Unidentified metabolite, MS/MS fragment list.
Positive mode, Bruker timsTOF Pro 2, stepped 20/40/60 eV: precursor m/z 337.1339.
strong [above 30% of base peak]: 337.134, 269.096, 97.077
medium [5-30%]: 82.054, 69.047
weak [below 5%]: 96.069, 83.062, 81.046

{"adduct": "[M+H]+", "formula": "C15H20N4O3S", "smiles": "COc1ccccc1S(=O)(=O)N1CCN(C)C(c2ncc[nH]2)C1"}
